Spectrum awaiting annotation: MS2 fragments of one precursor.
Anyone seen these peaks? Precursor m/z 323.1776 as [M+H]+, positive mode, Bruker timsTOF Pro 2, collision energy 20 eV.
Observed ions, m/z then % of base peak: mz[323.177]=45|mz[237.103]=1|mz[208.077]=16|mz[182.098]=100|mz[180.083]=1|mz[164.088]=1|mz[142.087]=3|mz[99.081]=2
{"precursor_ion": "C17H24FN2O3+", "fragments": "208.077 C11H11FNO2+, 182.098 C10H13FNO+", "formula": "C17H23FN2O3", "groups": "urea; benzene ring; morpholine; aryl fluoride", "smiles": "O1CCN(C(=O)NCC2CCOCC2)CC1c1cccc(F)c1"}
